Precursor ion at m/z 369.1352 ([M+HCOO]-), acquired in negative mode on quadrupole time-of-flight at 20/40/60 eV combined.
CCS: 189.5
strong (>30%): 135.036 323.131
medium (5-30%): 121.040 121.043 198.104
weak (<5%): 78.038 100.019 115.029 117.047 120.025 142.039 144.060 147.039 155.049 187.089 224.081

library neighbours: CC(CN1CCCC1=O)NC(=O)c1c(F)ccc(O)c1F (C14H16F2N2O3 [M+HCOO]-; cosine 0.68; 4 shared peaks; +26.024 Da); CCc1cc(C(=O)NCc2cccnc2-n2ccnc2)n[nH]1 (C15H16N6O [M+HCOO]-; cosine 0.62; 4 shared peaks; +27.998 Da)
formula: C18H17FN4O
fragments: 323.131 C18H16FN4O-; 198.104 C12H12N3-; 135.036 C7H4FN2-; 121.040 C6H5N2O-
smiles: N#Cc1ccc(N2CCCC(NC(=O)c3cccnc3)C2)c(F)c1
name: N-[1-(4-cyano-2-fluorophenyl)piperidin-3-yl]pyridine-3-carboxamide
